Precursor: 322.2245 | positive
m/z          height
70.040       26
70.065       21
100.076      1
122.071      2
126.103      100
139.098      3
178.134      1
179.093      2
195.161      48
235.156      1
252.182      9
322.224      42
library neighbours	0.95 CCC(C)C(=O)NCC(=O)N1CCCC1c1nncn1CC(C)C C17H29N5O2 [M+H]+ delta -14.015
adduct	[M+H]+
candidate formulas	C16H27N5O2 (+2.3 ppm), C11H28ClN9 (+5.0 ppm), C15H31NO6 (+6.5 ppm), C11H25F2N9 (-8.9 ppm); 10 CHNOPSFCl formulas within 10 ppm
formula	C16H27N5O2
fragments	252.182 C12H22N5O+; 195.161 C10H19N4+; 126.103 C6H12N3+; 70.065 C4H8N+; 70.040 C2H4N3+
smiles	CCCC(=O)NCC(=O)N1CCCC1c1nncn1CC(C)C
instrument	Bruker timsTOF Pro 2
collision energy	20/40/60 eV combined
ccs	174.9
